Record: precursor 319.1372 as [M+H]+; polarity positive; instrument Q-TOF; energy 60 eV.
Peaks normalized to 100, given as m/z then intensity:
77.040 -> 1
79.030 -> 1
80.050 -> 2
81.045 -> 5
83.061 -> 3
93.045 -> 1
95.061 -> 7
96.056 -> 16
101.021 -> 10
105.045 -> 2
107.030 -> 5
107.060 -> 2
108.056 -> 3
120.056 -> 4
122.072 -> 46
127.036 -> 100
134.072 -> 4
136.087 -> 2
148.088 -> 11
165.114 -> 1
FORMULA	C16H16F2N4O
SMILES	O=C(Cc1ccc(F)c(F)c1)N1CCN(c2cccnn2)CC1
